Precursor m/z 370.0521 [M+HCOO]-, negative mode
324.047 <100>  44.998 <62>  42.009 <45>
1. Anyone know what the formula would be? C12H16BrN5O
2. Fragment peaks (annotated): 324.047 C12H15BrN5O-
3. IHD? 7
4. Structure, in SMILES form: CCCn1nnnc1NCc1cc(Br)ccc1OC
5. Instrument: Orbitrap ID-X
6. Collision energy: NCE 20
